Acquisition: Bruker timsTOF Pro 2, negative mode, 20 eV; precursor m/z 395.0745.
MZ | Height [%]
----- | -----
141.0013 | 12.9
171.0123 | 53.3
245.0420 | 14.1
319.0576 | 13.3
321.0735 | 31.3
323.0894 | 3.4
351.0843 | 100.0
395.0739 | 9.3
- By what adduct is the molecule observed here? [M-H]-
- Molecule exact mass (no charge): 396.0814
- m/z 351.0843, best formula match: C16H19N2O3S2-
- Formula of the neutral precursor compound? C17H20N2O5S2
- Determine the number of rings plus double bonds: 9
- Structural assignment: COc1ccc(S(=O)(=O)N2CCN(Cc3csc(C(=O)O)c3)CC2)cc1
